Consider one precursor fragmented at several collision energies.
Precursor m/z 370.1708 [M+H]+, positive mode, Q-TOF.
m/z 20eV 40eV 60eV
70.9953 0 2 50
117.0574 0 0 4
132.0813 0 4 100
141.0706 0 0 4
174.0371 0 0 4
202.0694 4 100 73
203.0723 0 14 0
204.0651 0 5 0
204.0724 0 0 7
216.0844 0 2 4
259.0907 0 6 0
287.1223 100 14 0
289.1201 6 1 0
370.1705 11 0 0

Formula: C19H23N5OS
Smiles: CCc1ccc(-c2nc(CN3CCOCC3c3ncnn3C)cs2)cc1
Name: 4-{[2-(4-ethylphenyl)-1,3-thiazol-4-yl]methyl}-3-(1-methyl-1H-1,2,4-triazol-5-yl)morpholine
